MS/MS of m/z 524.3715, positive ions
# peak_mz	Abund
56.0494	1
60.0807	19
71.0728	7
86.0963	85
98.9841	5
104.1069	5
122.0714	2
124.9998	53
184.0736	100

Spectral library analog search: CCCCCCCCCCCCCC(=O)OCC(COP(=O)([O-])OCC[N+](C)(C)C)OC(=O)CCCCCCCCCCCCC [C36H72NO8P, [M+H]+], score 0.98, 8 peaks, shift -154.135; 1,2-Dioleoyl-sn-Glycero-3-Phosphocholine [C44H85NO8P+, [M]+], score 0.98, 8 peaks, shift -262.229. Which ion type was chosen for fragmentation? [M]+. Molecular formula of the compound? C26H55NO7P+. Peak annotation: 184.0736 C5H15NO4P+, 124.9998 C2H6O4P+, 104.1069 C5H14NO+, 98.9841 H4O4P+, 86.0963 C5H12N+, 71.0728 C4H9N+, 60.0807 C3H10N+. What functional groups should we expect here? ester, quaternary ammonium, phosphate, long alkyl chain. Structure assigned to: Platelet activating factor. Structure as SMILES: C(CCCCCCCCCCCCCCC)OCC(COP(=O)(O)OCC[N+](C)(C)C)OC(C)=O. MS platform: Orbitrap ID-X. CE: 60% (normalized).
